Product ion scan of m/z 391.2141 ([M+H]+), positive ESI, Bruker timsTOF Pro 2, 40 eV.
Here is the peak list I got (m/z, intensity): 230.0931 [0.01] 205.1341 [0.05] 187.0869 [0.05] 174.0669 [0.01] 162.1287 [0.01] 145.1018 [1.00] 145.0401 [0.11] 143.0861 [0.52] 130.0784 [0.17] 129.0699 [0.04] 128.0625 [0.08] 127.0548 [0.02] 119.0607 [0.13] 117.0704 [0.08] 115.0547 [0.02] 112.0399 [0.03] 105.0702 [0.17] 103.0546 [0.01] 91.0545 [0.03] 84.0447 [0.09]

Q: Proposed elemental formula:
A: C23H26N4O2
Q: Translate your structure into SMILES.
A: Cc1ccc(CC2CN(C(=O)NCC(C)c3nc(-c4ccccc4)no3)C2)cc1
